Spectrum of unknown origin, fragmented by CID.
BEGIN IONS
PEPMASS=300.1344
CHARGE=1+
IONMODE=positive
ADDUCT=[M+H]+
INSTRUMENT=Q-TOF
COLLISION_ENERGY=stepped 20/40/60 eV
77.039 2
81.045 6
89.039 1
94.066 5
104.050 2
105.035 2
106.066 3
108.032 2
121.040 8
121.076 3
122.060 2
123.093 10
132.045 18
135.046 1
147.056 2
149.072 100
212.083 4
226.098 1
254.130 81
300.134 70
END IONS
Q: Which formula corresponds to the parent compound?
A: C16H17N3O3
Q: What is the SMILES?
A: c1nn2c(c1C(=O)Nc1cccc(CC(=O)O)c1)CCCC2
